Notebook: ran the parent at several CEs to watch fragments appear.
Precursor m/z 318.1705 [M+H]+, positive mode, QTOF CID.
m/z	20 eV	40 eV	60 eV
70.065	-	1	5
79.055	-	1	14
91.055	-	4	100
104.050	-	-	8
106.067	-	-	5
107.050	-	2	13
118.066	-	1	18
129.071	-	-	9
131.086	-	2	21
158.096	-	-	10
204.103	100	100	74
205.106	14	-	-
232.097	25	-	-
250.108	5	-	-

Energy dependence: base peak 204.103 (C12H14NO2+) at low CE -> 91.055 (C7H7+) at high CE.
Fragments: 232.097 C13H14NO3+; 204.103 C12H14NO2+; 131.086 C10H11+; 118.066 C8H8N+; 107.050 C7H7O+; 91.055 C7H7+; 79.055 C6H7+
Formula: C18H23NO4
Smiles: C(=O)(C(OC1CCCC1)c1ccccc1)N1CCC(C(=O)O)C1
